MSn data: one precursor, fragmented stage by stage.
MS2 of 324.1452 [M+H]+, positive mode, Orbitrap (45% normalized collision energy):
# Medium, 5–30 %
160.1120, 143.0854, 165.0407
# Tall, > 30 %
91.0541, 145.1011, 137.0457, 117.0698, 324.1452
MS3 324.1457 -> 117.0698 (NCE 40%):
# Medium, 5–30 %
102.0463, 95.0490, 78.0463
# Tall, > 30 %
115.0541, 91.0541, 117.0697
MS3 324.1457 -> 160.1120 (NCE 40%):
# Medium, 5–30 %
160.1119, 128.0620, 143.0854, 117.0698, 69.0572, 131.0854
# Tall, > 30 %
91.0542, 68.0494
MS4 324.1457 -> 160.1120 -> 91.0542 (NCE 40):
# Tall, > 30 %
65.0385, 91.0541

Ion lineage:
C17H18N5O2+ -(C8H9N5O2)-> C9H9+
C17H18N5O2+ -(C6H4N4O2)-> C11H14N+ -(C4H7N)-> C7H7+
formula: C17H17N5O2
smiles: O=C(c1cc(=O)n2[nH]cnc2n1)N1CCC(Cc2ccccc2)C1
